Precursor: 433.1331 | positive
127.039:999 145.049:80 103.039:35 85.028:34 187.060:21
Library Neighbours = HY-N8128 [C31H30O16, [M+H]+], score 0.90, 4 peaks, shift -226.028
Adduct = [M+H]+
Formula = C18H24O12
Class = Lipids and lipid-like molecules > Saccharolipids
Groups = carboxylic acid, ester, alcohol, glycoside
Smiles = Cc1occc(=O)c1OC1OC(COC(=O)CC(C)(O)CC(=O)O)C(O)C(O)C1O
Name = Licoagroside B
Main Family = Fabaceae
Instrument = Orbitrap ID-X
Collision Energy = NCE 20%
